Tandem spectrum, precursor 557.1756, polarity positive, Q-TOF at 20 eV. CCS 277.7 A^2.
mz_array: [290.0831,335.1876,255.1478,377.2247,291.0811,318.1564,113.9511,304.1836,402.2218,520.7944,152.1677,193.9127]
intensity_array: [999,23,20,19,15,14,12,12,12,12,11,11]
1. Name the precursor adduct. [2M+Na]+
2. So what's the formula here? C13H17NO3S
3. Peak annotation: 290.0831 C13H17NNaO3S+
